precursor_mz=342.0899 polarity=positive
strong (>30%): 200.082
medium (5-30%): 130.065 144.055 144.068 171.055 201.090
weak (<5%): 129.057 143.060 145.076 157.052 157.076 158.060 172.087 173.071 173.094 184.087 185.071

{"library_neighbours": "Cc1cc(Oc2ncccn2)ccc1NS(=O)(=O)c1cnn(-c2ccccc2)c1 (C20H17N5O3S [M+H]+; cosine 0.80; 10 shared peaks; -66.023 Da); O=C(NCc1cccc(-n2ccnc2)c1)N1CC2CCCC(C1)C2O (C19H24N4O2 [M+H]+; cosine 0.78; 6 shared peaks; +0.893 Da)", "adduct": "[M+H]+", "formula": "C17H15N3O3S", "smiles": "Cn1nc(-c2ccccc2NS(=O)(=O)c2ccccc2)ccc1=O", "instrument": "Orbitrap ID-X", "collision_energy": "NCE 60%"}
